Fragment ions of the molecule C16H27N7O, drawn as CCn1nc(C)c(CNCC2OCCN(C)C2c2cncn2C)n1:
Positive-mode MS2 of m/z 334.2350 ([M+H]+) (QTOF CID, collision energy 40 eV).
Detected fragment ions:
96.056	3
100.076	5
124.088	35
125.072	100
182.129	7
